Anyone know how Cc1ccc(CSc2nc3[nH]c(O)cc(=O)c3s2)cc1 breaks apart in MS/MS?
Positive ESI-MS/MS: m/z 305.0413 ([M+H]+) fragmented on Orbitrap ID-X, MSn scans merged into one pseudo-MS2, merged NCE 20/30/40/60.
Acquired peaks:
305.0414:20 200.9786:41 158.9681:2 127.9622:4 105.0697:100 103.0541:15 95.9901:3 95.0490:21 91.9622:5 86.0058:3 79.0541:23 77.0384:13 68.9970:3 68.9792:7 65.0385:4 59.9902:4 53.0385:7 51.0229:20
